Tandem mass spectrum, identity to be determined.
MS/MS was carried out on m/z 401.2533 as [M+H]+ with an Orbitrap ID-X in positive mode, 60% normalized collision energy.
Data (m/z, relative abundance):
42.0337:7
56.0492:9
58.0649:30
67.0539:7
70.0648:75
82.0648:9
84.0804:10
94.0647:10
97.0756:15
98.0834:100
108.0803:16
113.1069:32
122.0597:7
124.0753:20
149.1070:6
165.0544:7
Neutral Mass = 400.2474
Fragments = 124.0753 C7H10NO+; 113.1069 C6H13N2+; 108.0803 C7H10N+; 98.0834 C5H10N2+; 97.0756 C5H9N2+; 94.0647 C6H8N+; 70.0648 C4H8N+; 58.0649 C3H8N+
Formula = C22H32N4O3
Rdbe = 9
Smiles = CN1CCN(CC#CCOC2CCN(C(=O)c3noc4c3CCCC4)CC2)CC1
